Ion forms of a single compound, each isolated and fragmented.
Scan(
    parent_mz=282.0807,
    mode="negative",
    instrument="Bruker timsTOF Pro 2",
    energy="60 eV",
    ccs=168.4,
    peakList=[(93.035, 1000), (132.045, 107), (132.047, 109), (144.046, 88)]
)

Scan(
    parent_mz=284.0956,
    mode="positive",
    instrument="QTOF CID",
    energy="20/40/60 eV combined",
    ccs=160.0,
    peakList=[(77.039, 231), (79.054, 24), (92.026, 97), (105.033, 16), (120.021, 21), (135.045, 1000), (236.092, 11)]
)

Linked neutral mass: 283.0880 from 282.0807 as [M-H]-; 283.0883 from 284.0956 as [M+H]+
Chemical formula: C13H17NO4S. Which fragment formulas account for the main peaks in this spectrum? from the [M-H]- precursor, 144.046 C9H6NO-, 132.047 C5H10NOS-, 132.045 C8H6NO-, 93.035 C6H5O-. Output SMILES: COc1ccccc1C(=O)NC(CCSC)C(=O)O.
